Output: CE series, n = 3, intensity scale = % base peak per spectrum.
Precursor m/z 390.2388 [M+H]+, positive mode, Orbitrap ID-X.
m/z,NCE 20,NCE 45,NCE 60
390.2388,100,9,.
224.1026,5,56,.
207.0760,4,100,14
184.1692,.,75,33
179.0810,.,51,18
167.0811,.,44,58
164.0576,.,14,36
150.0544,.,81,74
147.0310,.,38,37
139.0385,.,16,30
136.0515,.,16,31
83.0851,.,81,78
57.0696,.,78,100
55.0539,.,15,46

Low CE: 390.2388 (C21H32N3O4+) most intense. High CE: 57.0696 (C4H9+) most intense.
Fragments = 224.1026 C10H14N3O3+; 207.0760 C10H11N2O3+; 184.1692 C11H22NO+; 179.0810 C9H11N2O2+; 167.0811 C8H11N2O2+; 164.0576 C8H8N2O2+; 150.0544 C8H8NO2+; 147.0310 C8H5NO2+
Formula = C21H31N3O4
Smiles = COc1cc(C=NNC(=O)C2CCC(C(C)(C)C)CC2)ccc1OCC(N)=O
